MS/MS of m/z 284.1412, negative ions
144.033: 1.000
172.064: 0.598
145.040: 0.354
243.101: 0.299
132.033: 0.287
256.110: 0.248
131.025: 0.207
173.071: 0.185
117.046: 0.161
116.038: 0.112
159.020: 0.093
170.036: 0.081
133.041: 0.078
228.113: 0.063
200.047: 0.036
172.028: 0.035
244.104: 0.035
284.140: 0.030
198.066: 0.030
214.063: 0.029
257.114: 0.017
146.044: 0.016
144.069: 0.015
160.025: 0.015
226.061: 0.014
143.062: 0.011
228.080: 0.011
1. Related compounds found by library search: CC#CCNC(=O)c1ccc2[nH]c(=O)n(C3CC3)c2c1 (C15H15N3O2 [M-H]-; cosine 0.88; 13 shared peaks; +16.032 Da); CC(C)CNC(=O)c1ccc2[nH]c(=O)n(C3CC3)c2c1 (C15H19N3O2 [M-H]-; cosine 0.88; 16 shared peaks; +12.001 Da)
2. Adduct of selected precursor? [M-H]-
3. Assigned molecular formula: C16H19N3O2
4. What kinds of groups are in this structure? amide; benzene ring; imidazole
5. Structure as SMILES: C=C(CC)CNC(=O)c1ccc2[nH]c(=O)n(C3CC3)c2c1
6. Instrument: Bruker timsTOF Pro 2
7. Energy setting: 40 eV
8. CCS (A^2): 177.0
